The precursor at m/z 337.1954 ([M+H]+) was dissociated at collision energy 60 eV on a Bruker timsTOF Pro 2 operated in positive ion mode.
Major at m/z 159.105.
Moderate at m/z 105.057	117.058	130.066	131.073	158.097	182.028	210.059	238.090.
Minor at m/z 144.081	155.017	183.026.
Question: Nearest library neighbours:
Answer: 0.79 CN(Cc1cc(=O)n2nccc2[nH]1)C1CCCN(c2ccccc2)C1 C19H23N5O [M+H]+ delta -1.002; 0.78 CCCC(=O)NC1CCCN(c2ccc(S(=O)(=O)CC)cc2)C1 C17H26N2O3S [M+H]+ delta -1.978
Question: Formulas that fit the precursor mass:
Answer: C26H24 (+1.0 ppm), C16H33O3PS (-2.0 ppm), C18H28N2O2S (+2.9 ppm), C17H30ClFO3 (+4.1 ppm), C13H26F2N6S (-7.9 ppm); 30 CHNOPSFCl formulas within 10 ppm
Question: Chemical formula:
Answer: C18H28N2O2S
Question: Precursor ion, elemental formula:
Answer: C18H29N2O2S+
Question: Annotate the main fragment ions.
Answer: 238.090 C12H16NO2S+, 210.059 C10H12NO2S+, 182.028 C8H8NO2S+, 159.105 C11H13N+, 158.097 C11H12N+, 131.073 C9H9N+, 130.066 C9H8N+, 117.058 C8H7N+
Question: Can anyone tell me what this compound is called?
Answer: 1-[1-(4-methanesulfonylphenyl)piperidin-3-yl]azepane
Question: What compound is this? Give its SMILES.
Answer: CS(=O)(=O)c1ccc(N2CCCC(N3CCCCCC3)C2)cc1
